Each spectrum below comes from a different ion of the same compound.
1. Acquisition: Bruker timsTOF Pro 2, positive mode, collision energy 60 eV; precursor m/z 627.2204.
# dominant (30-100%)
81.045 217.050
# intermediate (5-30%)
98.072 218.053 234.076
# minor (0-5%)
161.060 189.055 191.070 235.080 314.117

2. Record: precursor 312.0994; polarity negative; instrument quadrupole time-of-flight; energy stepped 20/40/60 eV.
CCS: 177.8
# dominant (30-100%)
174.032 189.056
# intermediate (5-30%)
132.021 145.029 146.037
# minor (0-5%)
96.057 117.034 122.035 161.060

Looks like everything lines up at 313.1066 from 627.2204 as [2M+H]+; 313.1067 from 312.0994 as [M-H]- neutral.
Formula	C16H15N3O4
Fragments	from the [M-H]- precursor, 189.056 C11H9O3-, 145.029 C9H5O2-
Smiles	c1cc2c(CC(=O)NCc3cc[nH]n3)cc(=O)oc2cc1OC
